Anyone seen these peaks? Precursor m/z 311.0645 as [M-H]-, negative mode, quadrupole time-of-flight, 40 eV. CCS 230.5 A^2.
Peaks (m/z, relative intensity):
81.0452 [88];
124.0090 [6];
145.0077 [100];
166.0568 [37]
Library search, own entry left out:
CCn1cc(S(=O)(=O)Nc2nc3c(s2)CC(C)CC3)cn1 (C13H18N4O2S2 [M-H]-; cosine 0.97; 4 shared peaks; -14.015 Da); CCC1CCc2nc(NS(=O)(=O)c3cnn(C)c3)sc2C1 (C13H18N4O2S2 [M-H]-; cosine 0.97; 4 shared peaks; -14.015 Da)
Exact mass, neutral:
312.0715
Which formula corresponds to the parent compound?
C12H16N4O2S2
Number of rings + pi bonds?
7
2D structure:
O=S(=O)(Nc1nc2c(s1)CC(C)CC2)c1cnn(C)c1
